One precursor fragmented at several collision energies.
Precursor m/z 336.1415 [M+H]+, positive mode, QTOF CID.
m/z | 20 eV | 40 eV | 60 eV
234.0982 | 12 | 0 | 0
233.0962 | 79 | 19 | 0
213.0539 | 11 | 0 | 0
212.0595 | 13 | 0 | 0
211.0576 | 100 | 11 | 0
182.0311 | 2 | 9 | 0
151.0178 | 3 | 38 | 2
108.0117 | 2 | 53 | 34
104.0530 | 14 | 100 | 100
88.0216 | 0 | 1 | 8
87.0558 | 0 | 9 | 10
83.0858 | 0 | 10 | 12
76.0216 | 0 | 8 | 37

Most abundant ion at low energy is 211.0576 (C6H15N2O2S2+); at high energy it is 104.0530 (C4H10NS+).
1. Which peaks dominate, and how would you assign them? 233.0962 C9H17N2O3S+; 211.0576 C6H15N2O2S2+; 108.0117 C2H6NO2S+; 104.0530 C4H10NS+; 83.0858 C6H11+; 76.0216 C2H6NS+
2. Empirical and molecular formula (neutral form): C13H25N3O3S2
3. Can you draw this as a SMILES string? C1CCCCC1NC(=O)NCCS(=O)(=O)N1CCSCC1
4. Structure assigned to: 1-cyclohexyl-3-[2-(thiomorpholine-4-sulfonyl)ethyl]urea
